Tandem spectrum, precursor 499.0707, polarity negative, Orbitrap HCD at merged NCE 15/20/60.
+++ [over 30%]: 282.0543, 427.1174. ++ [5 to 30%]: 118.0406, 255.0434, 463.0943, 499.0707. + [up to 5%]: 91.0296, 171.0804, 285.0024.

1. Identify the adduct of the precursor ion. [M+Cl]-
2. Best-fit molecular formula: C22H18Cl2N8
3. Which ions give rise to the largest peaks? 427.1174 C22H16ClN8-; 255.0434 C13H8ClN4-; 118.0406 C6H4N3-
4. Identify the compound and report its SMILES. Cc1cnc(-c2cnc(NCCNc3ccc(C#N)cn3)nc2-c2ccc(Cl)cc2Cl)[nH]1
